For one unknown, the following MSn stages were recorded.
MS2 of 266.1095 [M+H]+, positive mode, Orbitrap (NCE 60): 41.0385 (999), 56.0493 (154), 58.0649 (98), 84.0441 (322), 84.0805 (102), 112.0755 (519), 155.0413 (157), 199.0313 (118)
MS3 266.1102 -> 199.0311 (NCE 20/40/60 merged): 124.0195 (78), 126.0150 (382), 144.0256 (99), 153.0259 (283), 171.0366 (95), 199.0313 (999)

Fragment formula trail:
C13H14F2N3O+ -(C2H10FN)-> C11H4FN2O+
1. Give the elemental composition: C13H13F2N3O
2. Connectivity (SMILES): Fc1cc2c(cc1F)ncn2CCC(=O)NC1CC1
